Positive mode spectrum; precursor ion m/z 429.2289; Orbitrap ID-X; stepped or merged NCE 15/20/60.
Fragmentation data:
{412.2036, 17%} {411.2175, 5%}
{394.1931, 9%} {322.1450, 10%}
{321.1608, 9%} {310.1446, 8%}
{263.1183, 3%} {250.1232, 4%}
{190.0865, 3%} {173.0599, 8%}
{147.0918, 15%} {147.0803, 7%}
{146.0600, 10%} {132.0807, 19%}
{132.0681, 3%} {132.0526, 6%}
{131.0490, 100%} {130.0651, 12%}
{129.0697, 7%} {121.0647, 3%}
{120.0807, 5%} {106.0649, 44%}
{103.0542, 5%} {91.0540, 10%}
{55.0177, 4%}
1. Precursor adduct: [M+H]+
2. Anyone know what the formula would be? C26H28N4O2
3. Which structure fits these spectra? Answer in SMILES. c1(NC(=O)CCCc2ccc(C(=O)Nc3ccccc3N)cc2)ccc(C2CC2N)cc1
4. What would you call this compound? CORIN
